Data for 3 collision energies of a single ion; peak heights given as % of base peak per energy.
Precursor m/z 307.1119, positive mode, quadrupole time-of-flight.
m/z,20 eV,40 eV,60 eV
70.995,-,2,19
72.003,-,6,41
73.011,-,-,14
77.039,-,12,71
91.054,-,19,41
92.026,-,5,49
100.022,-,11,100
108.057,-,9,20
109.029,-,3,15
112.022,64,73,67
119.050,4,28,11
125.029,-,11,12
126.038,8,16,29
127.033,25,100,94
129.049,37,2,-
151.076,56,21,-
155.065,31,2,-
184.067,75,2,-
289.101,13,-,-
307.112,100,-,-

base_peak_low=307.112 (C15H19N2O3S+); base_peak_high=100.022 (C4H6NS+)
Adduct	[M+H]+
Fragments	289.101 C15H17N2O2S+; 184.067 C8H12N2OS+; 155.065 C7H11N2S+; 151.076 C9H11O2+; 129.049 C5H9N2S+; 127.033 C5H7N2S+; 119.050 C8H7O+; 112.022 C5H6NS+
Formula	C15H18N2O3S
Smiles	O(C)c1ccc(OC(C)C(=O)NCc2nc(C)cs2)cc1
